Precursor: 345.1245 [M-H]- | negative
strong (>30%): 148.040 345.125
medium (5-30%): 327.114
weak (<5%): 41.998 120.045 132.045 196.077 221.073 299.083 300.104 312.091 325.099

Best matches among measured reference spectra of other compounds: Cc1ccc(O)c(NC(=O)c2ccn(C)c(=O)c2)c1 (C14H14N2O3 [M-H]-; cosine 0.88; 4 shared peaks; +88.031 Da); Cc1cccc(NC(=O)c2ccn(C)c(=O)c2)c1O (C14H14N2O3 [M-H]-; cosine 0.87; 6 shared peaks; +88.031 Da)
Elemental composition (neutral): C21H18N2O3
Proposed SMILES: Cc1cccc(O)c1NC(=O)c1cncc(-c2ccc3c(c2)CCO3)c1
MS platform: Orbitrap ID-X
Energy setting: stepped or merged NCE 20/45/60
